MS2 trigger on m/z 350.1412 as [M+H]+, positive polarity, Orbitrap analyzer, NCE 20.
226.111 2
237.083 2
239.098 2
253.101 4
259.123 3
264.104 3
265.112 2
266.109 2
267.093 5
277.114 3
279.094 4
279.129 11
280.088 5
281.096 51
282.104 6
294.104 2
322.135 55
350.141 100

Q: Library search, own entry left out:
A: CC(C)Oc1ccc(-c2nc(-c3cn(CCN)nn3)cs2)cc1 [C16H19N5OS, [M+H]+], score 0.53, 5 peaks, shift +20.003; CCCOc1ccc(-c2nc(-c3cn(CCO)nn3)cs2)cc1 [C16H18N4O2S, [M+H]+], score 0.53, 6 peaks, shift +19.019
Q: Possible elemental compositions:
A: C19H16FN5O (+0.1 ppm), C19H24FNS2 (+1.4 ppm), C11H20FN7O3S (+2.0 ppm), C12H22F3NO7 (-2.6 ppm), C16H17F2N5O2 (-3.2 ppm); 33 CHNOPSFCl formulas within 5 ppm
Q: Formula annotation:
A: C19H16FN5O
Q: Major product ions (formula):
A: 280.088 C16H11FN3O+
Q: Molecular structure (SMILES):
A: Cc1c(-c2ccc3c(c2)CN(C2CC2)C3=O)nnn1-c1cccnc1F
Q: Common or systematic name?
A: CFMTI
